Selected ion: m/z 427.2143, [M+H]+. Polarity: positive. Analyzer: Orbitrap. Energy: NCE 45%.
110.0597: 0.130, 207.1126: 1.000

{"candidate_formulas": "C23H27FN4O3 (+0.7 ppm), C25H31ClN2O2 (-0.9 ppm), C16H33ClFN6O2P (-1.2 ppm); 59 CHNOPSFCl formulas within 5 ppm", "formula": "C23H27FN4O3", "class": "Organoheterocyclic compounds / Pyridopyrimidines", "smiles": "Cc1nc2n(c(=O)c1CCN1CCC(c3noc4cc(F)ccc34)CC1)CCCC2O", "name": "Paliperidone"}
